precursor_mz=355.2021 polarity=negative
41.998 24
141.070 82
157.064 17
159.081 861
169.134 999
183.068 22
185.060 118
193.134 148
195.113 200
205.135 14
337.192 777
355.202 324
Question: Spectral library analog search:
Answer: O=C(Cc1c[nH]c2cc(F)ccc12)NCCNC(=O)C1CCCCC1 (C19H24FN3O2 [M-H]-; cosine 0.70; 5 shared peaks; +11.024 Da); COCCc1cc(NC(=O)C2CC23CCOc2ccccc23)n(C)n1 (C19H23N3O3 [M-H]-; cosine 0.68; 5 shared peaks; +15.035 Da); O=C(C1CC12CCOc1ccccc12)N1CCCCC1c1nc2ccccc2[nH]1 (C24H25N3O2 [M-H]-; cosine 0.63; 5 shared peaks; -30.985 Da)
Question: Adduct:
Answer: [M-H]-
Question: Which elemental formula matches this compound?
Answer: C21H28N2O3
Question: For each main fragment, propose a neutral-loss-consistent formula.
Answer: 337.192 C21H25N2O2-; 195.113 C10H15N2O2-; 193.134 C11H17N2O-; 169.134 C9H17N2O-; 159.081 C11H11O-
Question: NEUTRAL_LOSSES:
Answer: H2O (water) to 337.192
Question: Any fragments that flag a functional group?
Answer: 41.998 = cyanate
Question: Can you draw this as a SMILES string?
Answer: CC1(C)CCC(NC(=O)C2CC23CCOc2ccccc23)(C(N)=O)CC1
Question: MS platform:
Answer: Orbitrap ID-X
Question: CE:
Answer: 30% (normalized)
